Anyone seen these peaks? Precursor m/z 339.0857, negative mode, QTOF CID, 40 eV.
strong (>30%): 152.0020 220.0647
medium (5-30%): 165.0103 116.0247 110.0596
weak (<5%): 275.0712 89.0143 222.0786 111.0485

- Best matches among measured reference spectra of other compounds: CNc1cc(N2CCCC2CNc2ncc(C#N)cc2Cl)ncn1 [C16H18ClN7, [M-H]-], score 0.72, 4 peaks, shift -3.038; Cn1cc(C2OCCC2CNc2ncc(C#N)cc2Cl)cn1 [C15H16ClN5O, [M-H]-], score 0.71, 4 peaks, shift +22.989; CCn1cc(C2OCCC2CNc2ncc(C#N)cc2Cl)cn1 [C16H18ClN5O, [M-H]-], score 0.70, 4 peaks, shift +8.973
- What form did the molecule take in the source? [M+HCOO]-
- What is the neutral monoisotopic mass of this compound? 294.0884
- Formulas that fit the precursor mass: C7H16F2N2O8 (+0.1 ppm), C13H15ClN4O2 (-2.9 ppm), C9H11ClN10 (+6.2 ppm); 48 CHNOPSFCl formulas within 10 ppm
- Top-ranked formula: C13H15ClN4O2
- Name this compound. 2-[1-(3-chloro-5-cyanopyridin-2-yl)piperidin-4-yl]-2-hydroxyacetamide
- SMILES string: N#Cc1cnc(N2CCC(C(O)C(N)=O)CC2)c(Cl)c1
